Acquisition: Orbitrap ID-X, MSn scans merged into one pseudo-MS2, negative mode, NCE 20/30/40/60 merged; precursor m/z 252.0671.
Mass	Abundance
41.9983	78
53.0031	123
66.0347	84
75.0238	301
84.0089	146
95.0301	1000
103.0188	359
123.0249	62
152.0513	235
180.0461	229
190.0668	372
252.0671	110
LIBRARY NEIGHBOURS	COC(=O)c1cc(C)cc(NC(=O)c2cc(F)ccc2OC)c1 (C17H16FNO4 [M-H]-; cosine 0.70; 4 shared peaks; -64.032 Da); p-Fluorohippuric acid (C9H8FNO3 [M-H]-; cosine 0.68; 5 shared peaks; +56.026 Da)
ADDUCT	[M-H]-
CANDIDATE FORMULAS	C8H17ClN3O2P (-1.2 ppm), C6H13FN5O3P (+1.5 ppm), C12H12FNO4 (-2.6 ppm); 11 CHNOPSFCl formulas within 5 ppm
FORMULA	C12H12FNO4
SMILES	O=C(O)C1CC(O)CN1C(=O)c1ccc(F)cc1
